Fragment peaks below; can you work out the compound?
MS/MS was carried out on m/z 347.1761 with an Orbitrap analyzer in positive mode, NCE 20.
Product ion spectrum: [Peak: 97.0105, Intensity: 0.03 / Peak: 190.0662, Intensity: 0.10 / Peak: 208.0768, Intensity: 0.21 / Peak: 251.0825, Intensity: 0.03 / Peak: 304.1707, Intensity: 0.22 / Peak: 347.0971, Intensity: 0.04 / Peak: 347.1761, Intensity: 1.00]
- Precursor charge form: [M+H]+
- Neutral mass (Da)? 346.1693
- Report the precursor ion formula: C19H24FN2O3+
- Neutral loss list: CHNO (isocyanic acid) to 304.1707
- Which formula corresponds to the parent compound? C19H23FN2O3
- Double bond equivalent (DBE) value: 9
- Predicted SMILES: CC1=C(C(=O)OCC2CCCCC2)C(c2ccccc2F)NC(=O)N1
